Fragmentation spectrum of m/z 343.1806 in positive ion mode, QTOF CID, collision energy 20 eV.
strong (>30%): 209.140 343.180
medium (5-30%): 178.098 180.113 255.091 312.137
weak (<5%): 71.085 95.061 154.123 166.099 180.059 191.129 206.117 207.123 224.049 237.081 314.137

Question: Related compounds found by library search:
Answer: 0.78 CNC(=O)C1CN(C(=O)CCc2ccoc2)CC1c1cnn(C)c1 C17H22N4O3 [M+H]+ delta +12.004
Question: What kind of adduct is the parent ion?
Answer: [M+H]+
Question: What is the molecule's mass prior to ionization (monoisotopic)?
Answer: 342.1726
Question: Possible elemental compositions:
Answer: C15H26N4O3S (+2.2 ppm), C17H24F2N2O3 (-6.4 ppm), C12H30N4O3S2 (-7.6 ppm), C18H28FO3P (-7.8 ppm), C19H28ClFO2 (-8.4 ppm); 45 CHNOPSFCl formulas within 10 ppm
Question: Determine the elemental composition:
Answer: C15H26N4O3S
Question: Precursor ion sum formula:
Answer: C15H27N4O3S+
Question: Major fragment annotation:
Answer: 312.137 C14H22N3O3S+, 255.091 C10H15N4O2S+, 209.140 C10H17N4O+, 180.113 C9H14N3O+, 178.098 C9H12N3O+
Question: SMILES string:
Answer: CNC(=O)C1CN(S(=O)(=O)CC(C)(C)C)CC1c1cnn(C)c1
